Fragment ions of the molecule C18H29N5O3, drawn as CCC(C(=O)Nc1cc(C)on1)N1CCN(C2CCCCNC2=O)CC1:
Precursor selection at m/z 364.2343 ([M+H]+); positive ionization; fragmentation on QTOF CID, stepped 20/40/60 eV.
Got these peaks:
Dominant (over 30%): 238.1922 [C13H24N3O+], 364.2355 [C18H30N5O3+]. Intermediate (5 to 30%): 84.0814 [C5H10N+], 97.0767 [C5H9N2+], 126.1160 [C7H14N2+], 127.1237 [C7H15N2+], 253.1673 [C12H21N4O2+]. Minor (up to 5%): 125.1080 [C7H13N2+], 195.1382.
CCS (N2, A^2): 190.5
